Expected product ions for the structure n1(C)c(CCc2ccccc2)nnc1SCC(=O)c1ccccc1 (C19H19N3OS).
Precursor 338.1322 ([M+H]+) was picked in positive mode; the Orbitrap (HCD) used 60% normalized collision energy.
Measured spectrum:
HIGH (30-100%) at m/z 91.054 [C7H7+]	142.043 [C5H8N3S+].
MID (5-30%) at m/z 97.063 [C4H7N3+]	105.033 [C7H5O+]	128.027 [C4H6N3S+]	186.102 [C11H12N3+]	188.118 [C11H14N3+]	218.074 [C11H12N3S+]	219.082.
LOW (0-5%) at m/z 130.065	220.090 [C11H14N3S+]	232.090 [C12H14N3S+].
